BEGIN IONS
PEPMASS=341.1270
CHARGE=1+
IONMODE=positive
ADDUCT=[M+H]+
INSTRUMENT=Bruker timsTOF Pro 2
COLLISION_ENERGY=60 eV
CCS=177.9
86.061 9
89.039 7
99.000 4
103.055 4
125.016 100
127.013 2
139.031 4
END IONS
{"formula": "C16H21ClN2O4", "smiles": "c1cc(C(NC(=O)N2CCOC(C(=O)O)C2)C(C)C)ccc1Cl"}
